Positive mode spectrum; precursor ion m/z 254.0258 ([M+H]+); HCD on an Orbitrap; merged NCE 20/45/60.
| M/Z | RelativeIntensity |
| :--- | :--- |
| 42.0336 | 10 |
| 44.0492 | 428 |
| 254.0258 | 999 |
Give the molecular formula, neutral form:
C9H8ClN5S
Annotate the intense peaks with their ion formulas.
44.0492 C2H6N+
Chemotaxonomic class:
Organoheterocyclic compounds > Benzothiadiazoles
Compound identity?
tizanidine
Annotated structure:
s1nc2ccc(Cl)c(NC3=NCCN3)c2n1
